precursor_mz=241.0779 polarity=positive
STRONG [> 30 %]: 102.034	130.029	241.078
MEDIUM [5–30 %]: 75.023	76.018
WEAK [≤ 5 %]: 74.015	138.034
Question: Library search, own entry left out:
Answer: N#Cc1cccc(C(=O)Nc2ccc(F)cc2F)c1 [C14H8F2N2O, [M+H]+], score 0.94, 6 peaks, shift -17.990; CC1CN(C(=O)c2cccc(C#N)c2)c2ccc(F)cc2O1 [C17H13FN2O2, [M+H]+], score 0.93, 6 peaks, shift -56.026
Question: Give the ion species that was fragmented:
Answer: [M+H]+
Question: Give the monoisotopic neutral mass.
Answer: 240.0699
Question: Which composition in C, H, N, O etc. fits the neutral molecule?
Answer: C14H9FN2O
Question: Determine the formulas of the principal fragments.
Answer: 130.029 C8H4NO+, 102.034 C7H4N+, 75.023 C6H3+
Question: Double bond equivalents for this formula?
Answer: 11
Question: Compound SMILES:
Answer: N#Cc1cccc(C(=O)Nc2ccccc2F)c1
Question: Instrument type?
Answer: Bruker timsTOF Pro 2
Question: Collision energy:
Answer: 20/40/60 eV combined
Question: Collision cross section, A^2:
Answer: 155.5
